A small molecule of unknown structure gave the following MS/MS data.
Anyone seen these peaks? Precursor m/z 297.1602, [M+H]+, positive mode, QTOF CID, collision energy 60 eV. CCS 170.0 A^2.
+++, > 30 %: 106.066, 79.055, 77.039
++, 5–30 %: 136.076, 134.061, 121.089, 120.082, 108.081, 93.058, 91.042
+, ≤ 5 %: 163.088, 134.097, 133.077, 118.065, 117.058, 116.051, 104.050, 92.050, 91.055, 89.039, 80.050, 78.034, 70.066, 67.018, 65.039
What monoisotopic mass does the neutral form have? 296.1525. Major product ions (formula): 136.076 C8H10NO+, 134.061 C8H8NO+, 121.089 C8H11N+, 108.081 C7H10N+, 106.066 C7H8N+, 91.042 C6H5N+, 79.055 C6H7+, 77.039 C6H5+. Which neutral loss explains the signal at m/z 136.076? C10H11NO. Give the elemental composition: C18H20N2O2. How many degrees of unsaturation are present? 10. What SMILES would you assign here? Cc1ccc(C(=O)N2CCOCC2c2ccccc2)c(C)n1.
